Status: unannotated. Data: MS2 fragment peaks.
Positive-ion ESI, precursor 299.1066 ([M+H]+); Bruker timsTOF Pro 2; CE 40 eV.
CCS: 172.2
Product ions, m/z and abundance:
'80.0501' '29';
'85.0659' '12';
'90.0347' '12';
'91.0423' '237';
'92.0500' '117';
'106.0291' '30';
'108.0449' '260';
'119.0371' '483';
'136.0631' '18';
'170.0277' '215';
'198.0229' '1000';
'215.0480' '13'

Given [M+H]+, one obtains M = 299.1066 - 1.0073 = 298.0993 Da.
Mass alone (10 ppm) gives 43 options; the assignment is C13H18N2O4S, error +2.0 ppm, RDBE 6.
The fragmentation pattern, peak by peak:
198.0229 C8H8NO3S+, loss of C5H11NO
170.0277 C7H8NO2S+, loss of C6H11NO2
119.0371 C7H5NO+, loss of C6H14NO3S
108.0449 C6H6NO+, loss of C7H13NO3S
92.0500 C6H6N+, loss of C7H13NO4S
91.0423 C6H5N+, loss of C7H14NO4S
Identified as C(NC(=O)c1cccc(NS(C)(=O)=O)c1)C1CCCO1 (molecular formula C13H18N2O4S).
